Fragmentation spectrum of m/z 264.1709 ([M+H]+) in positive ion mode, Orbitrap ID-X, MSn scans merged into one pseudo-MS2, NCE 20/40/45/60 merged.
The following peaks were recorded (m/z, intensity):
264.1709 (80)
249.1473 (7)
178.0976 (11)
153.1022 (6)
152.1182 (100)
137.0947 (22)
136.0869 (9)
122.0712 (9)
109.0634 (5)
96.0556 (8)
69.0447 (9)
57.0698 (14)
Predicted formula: C14H21N3O2. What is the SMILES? CC(C)(C)c1ncc(NC(=O)C2CCOCC2)cn1.
